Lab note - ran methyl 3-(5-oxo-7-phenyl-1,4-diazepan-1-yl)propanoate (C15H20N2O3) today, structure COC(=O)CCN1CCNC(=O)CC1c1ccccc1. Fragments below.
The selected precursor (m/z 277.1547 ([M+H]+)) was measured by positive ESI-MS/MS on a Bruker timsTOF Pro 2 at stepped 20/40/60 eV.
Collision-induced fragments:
174.092	1.000;
99.056	0.543;
103.055	0.525;
131.050	0.469;
260.129	0.164;
277.155	0.143;
77.040	0.143;
141.067	0.107
CCS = 163.0
